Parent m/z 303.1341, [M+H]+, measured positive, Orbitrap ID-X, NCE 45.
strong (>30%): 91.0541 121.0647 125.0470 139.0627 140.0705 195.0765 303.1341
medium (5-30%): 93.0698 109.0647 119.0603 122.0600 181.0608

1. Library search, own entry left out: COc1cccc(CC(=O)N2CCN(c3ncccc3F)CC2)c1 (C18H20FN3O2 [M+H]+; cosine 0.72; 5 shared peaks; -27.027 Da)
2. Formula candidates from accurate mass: C16H18N2O4 (+0.6 ppm), C14H20F2N2OS (+1.3 ppm), C9H18N8O2S (-1.7 ppm), C13H19FN2O5 (-3.2 ppm), C14H23O5P (-4.9 ppm); 21 CHNOPSFCl formulas within 5 ppm
3. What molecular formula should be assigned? C16H18N2O4
4. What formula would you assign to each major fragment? 195.0765 C9H11N2O3+; 140.0705 C7H10NO2+; 139.0627 C7H9NO2+; 125.0470 C6H7NO2+; 121.0647 C8H9O+; 109.0647 C7H9O+; 93.0698 C7H9+; 91.0541 C7H7+
5. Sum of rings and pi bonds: 9
6. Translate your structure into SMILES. COc1ccccc1CNC(=O)c1cc(=O)c(OC)cn1C
